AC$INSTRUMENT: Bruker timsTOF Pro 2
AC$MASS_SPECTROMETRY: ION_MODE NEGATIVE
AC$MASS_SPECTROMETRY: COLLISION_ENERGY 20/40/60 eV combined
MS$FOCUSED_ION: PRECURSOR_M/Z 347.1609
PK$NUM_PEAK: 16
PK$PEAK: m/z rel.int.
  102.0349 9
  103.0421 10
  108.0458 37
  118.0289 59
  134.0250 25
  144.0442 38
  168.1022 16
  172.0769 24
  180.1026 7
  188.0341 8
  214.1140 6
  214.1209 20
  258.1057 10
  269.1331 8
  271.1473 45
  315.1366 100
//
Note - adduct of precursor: [M-H]-. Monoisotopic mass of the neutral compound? 348.1685. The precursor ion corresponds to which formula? C18H23N2O5-. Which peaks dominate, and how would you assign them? 315.1366 C17H19N2O4-; 271.1473 C16H19N2O2-; 108.0458 C6H6NO-. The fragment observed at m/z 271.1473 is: C16H19N2O2-. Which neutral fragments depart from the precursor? CH4O (methanol) to 315.1366. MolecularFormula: C18H24N2O5. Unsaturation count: 8. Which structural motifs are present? ester, amide, lactam, methoxy, benzene ring. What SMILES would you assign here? COC(=O)C(CC(C)C)N(C)C(=O)CC1Oc2ccccc2NC1=O.
